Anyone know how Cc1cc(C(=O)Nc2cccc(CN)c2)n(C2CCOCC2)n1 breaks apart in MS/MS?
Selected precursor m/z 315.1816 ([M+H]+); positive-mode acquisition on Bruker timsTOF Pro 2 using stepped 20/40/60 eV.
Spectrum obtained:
83.0499;14,109.0402;15,132.0450;14,145.0767;25,214.0981;100,243.1245;15,298.1555;22,315.1821;15
CCS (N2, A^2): 181.9
